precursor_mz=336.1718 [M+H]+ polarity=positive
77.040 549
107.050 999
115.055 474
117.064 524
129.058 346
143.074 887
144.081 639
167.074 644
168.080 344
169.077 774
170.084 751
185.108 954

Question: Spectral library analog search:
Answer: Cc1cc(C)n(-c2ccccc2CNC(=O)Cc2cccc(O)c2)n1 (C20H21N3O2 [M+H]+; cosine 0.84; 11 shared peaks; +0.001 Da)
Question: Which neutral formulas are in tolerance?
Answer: C20H21N3O2 (+3.4 ppm), C16H27ClFNO3 (-5.4 ppm), C15H22ClN7 (+6.0 ppm), C9H23F2N5O6 (+8.6 ppm); 35 CHNOPSFCl formulas within 10 ppm
Question: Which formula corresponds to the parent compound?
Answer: C20H21N3O2
Question: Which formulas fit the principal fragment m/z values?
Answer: 185.108 C12H13N2+, 170.084 C11H10N2+, 169.077 C11H9N2+, 167.074 C12H9N+, 107.050 C7H7O+
Question: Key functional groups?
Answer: amide; phenol; benzene ring; pyrazole
Question: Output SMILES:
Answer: c1cccc(CC(=O)NCc2ccccc2-n2nc(C)cc2C)c1O
Question: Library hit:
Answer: N-{[2-(3,5-dimethyl-1H-pyrazol-1-yl)phenyl]methyl}-2-(2-hydroxyphenyl)acetamide
Question: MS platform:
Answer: Bruker timsTOF Pro 2
Question: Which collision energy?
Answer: 60 eV
Question: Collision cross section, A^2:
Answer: 179.1
